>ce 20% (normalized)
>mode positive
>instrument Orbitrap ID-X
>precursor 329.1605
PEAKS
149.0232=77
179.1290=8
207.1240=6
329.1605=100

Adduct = [M+H]+
Neutral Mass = 328.1535
Formula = C17H20N4O3
Precursor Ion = C17H21N4O3+
Smiles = CCn1cnnc1C1CCN(C(=O)c2ccc3c(c2)OCO3)CC1
